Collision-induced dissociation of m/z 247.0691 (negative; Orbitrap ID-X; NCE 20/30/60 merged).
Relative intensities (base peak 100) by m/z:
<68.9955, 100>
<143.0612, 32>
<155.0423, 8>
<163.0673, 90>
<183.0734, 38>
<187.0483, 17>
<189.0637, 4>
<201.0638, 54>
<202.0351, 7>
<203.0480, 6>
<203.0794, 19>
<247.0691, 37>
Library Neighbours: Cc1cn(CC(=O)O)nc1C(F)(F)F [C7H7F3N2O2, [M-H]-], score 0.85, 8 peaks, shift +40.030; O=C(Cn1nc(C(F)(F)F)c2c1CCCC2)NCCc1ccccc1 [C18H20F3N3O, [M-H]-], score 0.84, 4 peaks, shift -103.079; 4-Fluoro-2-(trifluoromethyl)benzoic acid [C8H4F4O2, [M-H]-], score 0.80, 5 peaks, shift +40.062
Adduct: [M-H]-
Formula: C10H11F3N2O2
Fragments: 201.0638 C9H8F3N2-, 163.0673 C9H8FN2-, 68.9955 CF3-
Smiles: O=C(O)Cn1nc(C(F)(F)F)c2c1CCCC2
